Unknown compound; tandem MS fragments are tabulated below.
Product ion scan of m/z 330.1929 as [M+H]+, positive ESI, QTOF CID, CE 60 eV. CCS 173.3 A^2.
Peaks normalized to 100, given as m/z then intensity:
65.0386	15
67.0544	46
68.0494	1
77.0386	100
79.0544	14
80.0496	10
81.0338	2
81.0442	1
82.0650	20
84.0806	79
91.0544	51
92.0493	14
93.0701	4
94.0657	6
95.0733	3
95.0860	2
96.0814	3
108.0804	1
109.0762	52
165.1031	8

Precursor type [M+H]+; M(neutral) = 330.1929 - 1.0073 = 329.1856 Da.
Searched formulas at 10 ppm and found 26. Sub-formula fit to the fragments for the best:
C17H23N5O2 +1.4 ppm, 100%
C14H24FN5O3 -2.1 ppm, 100%
C12H24ClN9 +4.0 ppm, 100%
C17H23N5O2 or C12H24ClN9? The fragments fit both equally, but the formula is C17H23N5O2 (+1.4 ppm, RDBE 9).
Explaining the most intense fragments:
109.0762 C6H9N2+, loss of C11H15N3O2
91.0544 C7H7+, loss of C10H17N5O2
84.0806 C5H10N+, loss of C12H14N4O2
82.0650 C5H8N+, loss of C12H16N4O2
77.0386 C6H5+, loss of C11H19N5O2
67.0544 C5H7+, loss of C12H17N5O2
65.0386 C5H5+, loss of C12H19N5O2
Observed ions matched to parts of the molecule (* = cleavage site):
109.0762 *CC1(CCC#C)N=N1
84.0806 *NC1(*)CCCC1
82.0650 *NC1(*)CCCC1
67.0544 *C1(*)CCCC1
ID: C#CCCC1(CCC(=O)NC2(c3noc(CC)n3)CCCC2)N=N1  FORMULA: C17H23N5O2
